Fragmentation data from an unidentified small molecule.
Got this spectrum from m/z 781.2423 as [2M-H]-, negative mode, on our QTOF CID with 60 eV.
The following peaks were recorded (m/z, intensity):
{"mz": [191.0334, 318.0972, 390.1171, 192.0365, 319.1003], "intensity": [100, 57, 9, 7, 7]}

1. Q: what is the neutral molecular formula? C20H22FNO4S
2. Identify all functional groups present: carboxylic acid; amide; benzene ring; thiophene; aryl fluoride
3. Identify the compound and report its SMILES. Cc1sc(C(=O)N(CCC(=O)O)C2CCOCC2)cc1-c1ccc(F)cc1
